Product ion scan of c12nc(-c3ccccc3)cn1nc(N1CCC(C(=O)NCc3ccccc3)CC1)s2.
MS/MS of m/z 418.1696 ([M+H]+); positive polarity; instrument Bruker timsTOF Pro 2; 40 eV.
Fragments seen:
91.055 7 C7H7+
117.058 55 C8H7N+
148.022 27
175.033 70
202.123 3 C13H16NO+
418.171 100 C23H24N5OS+
CCS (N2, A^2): 208.0
